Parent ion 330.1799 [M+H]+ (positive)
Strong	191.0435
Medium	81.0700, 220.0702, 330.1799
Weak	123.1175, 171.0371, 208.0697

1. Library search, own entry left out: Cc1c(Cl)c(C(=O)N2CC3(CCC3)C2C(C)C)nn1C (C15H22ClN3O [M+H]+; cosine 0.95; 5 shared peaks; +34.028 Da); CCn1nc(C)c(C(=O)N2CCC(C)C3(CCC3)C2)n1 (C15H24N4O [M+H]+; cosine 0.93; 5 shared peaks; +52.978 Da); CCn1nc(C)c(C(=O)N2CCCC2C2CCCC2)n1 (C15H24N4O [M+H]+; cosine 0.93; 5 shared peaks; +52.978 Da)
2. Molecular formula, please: C16H22F3N3O
3. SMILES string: Cc1nn(CC(F)(F)F)cc1C(=O)N1CC2(CCC2)C1C(C)C
4. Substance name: 2-[3-methyl-1-(2,2,2-trifluoroethyl)-1H-pyrazole-4-carbonyl]-1-(propan-2-yl)-2-azaspiro[3.3]heptane
5. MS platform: Bruker timsTOF Pro 2
6. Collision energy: stepped 20/40/60 eV
7. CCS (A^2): 176.0
